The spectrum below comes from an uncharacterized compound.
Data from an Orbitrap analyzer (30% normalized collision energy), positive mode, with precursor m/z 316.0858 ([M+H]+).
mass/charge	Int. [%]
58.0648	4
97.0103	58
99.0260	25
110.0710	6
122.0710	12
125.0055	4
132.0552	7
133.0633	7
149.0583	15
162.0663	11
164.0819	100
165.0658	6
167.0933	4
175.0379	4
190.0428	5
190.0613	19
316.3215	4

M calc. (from [M+H]+): 316.0858 - 1.0073 = 315.0785 Da
Mass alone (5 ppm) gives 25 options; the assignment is C14H13N5O2S, error -1.5 ppm, RDBE 11.
Interpreting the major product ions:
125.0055 C6H5OS+, loss of C8H9N5O
99.0260 C5H7S+, loss of C9H7N5O2
97.0103 C5H5S+, loss of C9H9N5O2
Assign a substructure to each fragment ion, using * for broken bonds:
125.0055 *C(=O)Cc1cccs1
99.0260 *Cc1cccs1
97.0103 *Cc1cccs1
Identified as COc1cc(NC(=O)Cc2cccs2)cc(-n2cnnn2)c1 (molecular formula C14H13N5O2S).
